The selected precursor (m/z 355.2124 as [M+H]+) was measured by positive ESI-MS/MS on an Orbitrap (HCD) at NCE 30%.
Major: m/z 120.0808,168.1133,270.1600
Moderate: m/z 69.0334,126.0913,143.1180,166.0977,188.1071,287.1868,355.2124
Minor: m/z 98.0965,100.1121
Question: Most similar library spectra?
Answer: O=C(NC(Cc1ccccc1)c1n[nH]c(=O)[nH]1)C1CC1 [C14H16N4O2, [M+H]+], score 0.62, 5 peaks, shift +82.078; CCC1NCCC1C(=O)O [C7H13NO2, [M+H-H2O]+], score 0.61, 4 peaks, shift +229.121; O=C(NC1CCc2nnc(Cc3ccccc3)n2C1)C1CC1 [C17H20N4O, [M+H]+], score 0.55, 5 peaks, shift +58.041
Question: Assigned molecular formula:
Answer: C20H26N4O2
Question: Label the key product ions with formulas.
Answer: 287.1868 C16H23N4O+; 270.1600 C16H20N3O+; 188.1071 C12H14NO+; 168.1133 C8H14N3O+; 166.0977 C8H12N3O+; 120.0808 C8H10N+; 69.0334 C4H5O+
Question: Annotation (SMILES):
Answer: O=C(NC(Cc1ccccc1)c1nnc(N2CCCCCC2)o1)C1CC1
